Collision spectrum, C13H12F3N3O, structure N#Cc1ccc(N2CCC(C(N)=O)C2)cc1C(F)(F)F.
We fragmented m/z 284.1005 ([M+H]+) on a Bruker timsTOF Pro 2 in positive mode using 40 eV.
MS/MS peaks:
Product m/z	197.033	239.080	170.022	198.032	237.065	219.074	191.043	199.049	249.064	223.049
RA	100	86	27	17	16	11	5	4	3	2
